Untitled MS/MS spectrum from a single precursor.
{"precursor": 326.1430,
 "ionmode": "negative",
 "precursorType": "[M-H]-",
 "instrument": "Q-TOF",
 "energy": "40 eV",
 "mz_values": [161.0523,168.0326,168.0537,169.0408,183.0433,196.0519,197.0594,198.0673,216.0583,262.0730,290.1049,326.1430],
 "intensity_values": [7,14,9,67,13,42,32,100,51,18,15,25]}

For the [M-H]- case the neutral comes to 326.1430 + 1.0073 = 327.1503 Da.
10 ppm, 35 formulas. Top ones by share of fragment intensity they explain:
C9H20ClF2N9 +1.4 ppm, 71%
C17H18FN5O +2.3 ppm, 89%
C9H22FN7O3S +4.2 ppm, 70%
Fragment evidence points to C17H18FN5O; deviation +2.3 ppm, 11 rings plus double bonds.
Going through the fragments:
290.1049 C16H12N5O-, loss of CH5F
262.0730 C14H8N5O-, loss of C3H9F
216.0583 C11H7FN3O-, loss of C6H10N2
198.0673 C11H8N3O-, loss of C6H9FN2
197.0594 C11H7N3O-, loss of C6H10FN2
196.0519 C11H6N3O-, loss of C6H11FN2
169.0408 C10H5N2O-, loss of C7H12FN3
Parts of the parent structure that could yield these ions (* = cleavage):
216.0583 *N(C)C(=O)c1c[nH]nc1-c1ccccc1F
198.0673 *c1ccccc1-c1n[nH]cc1C(=O)N(*)C
197.0594 *c1ccccc1-c1n[nH]cc1C(=O)N(*)C
196.0519 *c1ccccc1-c1n[nH]cc1C(=O)N(*)C
Spectrum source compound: CCn1cc(CN(C)C(=O)c2c[nH]nc2-c2ccccc2F)cn1, C17H18FN5O.
